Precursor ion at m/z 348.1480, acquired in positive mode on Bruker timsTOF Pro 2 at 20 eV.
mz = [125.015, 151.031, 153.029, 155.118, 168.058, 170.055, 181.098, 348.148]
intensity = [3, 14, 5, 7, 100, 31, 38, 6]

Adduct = [M+H]+
Neutral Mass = 347.1401
Formula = C18H22ClN3O2
Fragments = 181.098 C9H13N2O2+, 168.058 C9H11ClN+, 151.031 C9H8Cl+
Name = 3-[2-(3-chlorophenyl)cyclopropyl]-1-[3-(3,5-dimethyl-1,2-oxazol-4-yl)propyl]urea
Smiles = Cc1noc(C)c1CCCNC(=O)NC1CC1c1cccc(Cl)c1
